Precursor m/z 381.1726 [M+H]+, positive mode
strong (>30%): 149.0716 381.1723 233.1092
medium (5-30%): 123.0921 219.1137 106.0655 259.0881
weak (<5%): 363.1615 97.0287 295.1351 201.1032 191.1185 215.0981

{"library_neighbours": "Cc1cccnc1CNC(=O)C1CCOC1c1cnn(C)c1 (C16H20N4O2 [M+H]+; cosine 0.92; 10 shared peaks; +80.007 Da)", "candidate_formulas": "C18H30F2O2S2 (-0.5 ppm), C21H21FN4O2 (+1.2 ppm), C19H26FN2O3P (-3.1 ppm), C11H27F2N4O6P (+4.5 ppm); 96 CHNOPSFCl formulas within 10 ppm", "formula": "C21H21FN4O2", "neutral_losses": "H2O (water) to 363.1615", "smiles": "CC(NC(=O)C1CCOC1c1cnn(-c2ccccc2F)c1)c1ccccn1", "instrument": "Bruker timsTOF Pro 2", "collision_energy": "20 eV", "ccs": "178.1"}
